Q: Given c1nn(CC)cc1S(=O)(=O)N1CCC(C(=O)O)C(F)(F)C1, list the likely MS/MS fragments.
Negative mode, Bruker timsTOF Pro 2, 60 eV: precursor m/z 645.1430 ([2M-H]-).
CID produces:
strong (> 30 %): m/z 159.023
medium (5–30 %): m/z 95.062 / 258.073
Collision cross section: 224.8
